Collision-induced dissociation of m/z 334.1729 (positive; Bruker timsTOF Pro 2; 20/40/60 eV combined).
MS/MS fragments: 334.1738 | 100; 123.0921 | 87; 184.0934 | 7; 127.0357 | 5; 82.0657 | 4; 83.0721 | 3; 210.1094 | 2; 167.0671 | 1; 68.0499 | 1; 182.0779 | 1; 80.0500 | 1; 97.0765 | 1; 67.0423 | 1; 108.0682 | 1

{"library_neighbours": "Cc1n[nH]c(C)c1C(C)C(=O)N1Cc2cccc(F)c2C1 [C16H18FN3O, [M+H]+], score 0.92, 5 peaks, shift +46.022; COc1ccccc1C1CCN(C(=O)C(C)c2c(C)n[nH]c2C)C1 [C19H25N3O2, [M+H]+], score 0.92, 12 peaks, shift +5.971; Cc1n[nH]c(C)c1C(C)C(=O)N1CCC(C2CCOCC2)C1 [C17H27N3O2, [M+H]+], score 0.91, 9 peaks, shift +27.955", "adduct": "[M+H]+", "formula": "C18H21F2N3O", "fragments": "184.0934 C10H12F2N+, 127.0357 C7H5F2+, 123.0921 C7H11N2+, 82.0657 C5H8N+", "groups": "amide; benzene ring; pyrrolidine; pyrazole; aryl fluoride", "smiles": "Cc1n[nH]c(C)c1C(C)C(=O)N1CCC(c2c(F)cccc2F)C1", "name": "1-[3-(2,6-difluorophenyl)pyrrolidin-1-yl]-2-(3,5-dimethyl-1H-pyrazol-4-yl)propan-1-one"}
